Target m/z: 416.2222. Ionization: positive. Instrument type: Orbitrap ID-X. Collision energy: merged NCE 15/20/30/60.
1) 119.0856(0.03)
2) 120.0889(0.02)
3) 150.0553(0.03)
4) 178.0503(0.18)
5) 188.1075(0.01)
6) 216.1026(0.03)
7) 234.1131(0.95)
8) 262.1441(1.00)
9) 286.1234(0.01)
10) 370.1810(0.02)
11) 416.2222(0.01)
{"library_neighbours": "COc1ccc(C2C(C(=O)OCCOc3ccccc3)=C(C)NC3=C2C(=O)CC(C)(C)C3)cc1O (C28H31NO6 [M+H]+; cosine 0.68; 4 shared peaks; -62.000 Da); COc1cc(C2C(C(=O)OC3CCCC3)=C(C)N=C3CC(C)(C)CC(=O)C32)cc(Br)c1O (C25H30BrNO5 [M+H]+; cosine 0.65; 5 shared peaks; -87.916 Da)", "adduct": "[M+H]+", "neutral_mass": "415.2147", "formula": "C27H29NO3", "groups": "ester; ketone; benzene ring", "name": "ITD-1", "smiles": "CCOC(=O)C1=C(C)NC2=C(C(=O)CC(C)(C)C2)C1c1ccc(-c2ccccc2)cc1"}
